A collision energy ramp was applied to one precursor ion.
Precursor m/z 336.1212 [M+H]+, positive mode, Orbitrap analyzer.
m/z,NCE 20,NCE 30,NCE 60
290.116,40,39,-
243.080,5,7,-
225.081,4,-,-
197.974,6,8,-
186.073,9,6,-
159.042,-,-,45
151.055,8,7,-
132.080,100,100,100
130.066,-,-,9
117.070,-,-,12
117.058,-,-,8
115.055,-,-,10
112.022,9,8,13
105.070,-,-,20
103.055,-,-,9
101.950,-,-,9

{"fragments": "290.116 C17H15F3N+, 132.080 C9H10N+, 117.070 C9H9+, 105.070 C8H9+", "formula": "C18H16F3NO2", "smiles": "O=C(C(O)c1cccc(C(F)(F)F)c1)N1CCc2ccccc2C1"}
